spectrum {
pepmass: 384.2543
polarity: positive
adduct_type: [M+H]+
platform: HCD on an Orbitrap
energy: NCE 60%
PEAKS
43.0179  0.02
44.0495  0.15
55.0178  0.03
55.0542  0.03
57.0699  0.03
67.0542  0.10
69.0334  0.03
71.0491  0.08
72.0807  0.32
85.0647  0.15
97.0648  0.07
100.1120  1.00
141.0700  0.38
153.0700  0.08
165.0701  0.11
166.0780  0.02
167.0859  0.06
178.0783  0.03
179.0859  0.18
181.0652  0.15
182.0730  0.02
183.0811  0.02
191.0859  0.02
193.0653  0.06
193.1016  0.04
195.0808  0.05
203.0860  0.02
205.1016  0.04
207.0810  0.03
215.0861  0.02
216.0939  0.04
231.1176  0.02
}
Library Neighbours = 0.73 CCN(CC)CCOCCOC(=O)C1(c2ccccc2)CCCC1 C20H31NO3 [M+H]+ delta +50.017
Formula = C24H33NO3
Fragments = 179.0859 C14H11+; 141.0700 C11H9+; 100.1120 C6H14N+; 85.0647 C5H9O+; 72.0807 C4H10N+
Smiles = C(COC(=O)C(Cc1cccc2ccccc12)CC1CCCO1)N(CC)CC
